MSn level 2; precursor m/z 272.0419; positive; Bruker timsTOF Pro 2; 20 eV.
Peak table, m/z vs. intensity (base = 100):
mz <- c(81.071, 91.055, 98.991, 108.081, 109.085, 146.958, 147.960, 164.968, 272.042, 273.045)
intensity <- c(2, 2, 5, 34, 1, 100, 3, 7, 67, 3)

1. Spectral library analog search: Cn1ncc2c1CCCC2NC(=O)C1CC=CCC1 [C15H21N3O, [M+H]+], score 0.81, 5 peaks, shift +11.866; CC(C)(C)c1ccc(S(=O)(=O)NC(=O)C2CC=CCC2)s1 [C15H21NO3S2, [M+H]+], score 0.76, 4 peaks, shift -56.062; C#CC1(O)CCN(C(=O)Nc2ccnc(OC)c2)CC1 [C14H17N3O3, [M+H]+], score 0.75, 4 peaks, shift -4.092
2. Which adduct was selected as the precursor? [M+H-H2O]+
3. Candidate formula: C11H15NO4S2
4. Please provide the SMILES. O=C(O)CC1CCC(NS(=O)(=O)c2cccs2)C1
